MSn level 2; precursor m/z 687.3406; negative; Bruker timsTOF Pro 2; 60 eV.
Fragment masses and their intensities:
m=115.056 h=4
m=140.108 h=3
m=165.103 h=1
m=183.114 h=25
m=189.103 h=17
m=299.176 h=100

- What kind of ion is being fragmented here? [2M-H]-
- Ion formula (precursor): C38H47N4O8-
- Note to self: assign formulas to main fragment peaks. 299.176 C18H23N2O2-, 189.103 C11H13N2O-, 183.114 C9H15N2O2-, 140.108 C8H14NO-, 115.056 C9H7-
- What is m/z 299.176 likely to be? C18H23N2O2-
- What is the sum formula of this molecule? C19H24N2O4
- Tentative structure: O=C(CN1CCCCCCC1=O)NC1CC(C(=O)O)c2ccccc21
- Name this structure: 3-[2-(2-oxoazocan-1-yl)acetamido]-2,3-dihydro-1H-indene-1-carboxylic acid
